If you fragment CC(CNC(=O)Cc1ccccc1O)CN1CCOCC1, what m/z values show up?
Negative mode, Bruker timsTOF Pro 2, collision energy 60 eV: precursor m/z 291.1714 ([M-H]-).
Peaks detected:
mz,intensity,formula
106.042,30,C7H6O-
107.051,100,C7H7O-
133.029,11,C8H5O2-
Collision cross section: 169.2
